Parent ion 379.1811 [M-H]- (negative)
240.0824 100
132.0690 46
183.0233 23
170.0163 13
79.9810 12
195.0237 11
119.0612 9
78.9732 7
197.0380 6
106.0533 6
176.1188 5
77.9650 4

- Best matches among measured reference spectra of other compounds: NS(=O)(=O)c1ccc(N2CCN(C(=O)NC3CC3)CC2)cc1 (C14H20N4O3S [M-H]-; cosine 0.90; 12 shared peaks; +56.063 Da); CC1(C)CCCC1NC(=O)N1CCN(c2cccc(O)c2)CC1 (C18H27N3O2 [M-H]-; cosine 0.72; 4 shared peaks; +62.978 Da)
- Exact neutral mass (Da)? 380.1882
- Formula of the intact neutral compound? C18H28N4O3S
- Major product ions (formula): 183.0233 C7H7N2O2S-; 132.0690 C8H8N2-; 79.9810 H2NO2S-
- Ring/double-bond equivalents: 7
- Assigned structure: CC1(C)CCCC1NC(=O)N1CCN(c2ccc(S(N)(=O)=O)cc2)CC1
- Which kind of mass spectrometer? Bruker timsTOF Pro 2
- Collision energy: 60 eV
- Collision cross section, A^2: 212.8
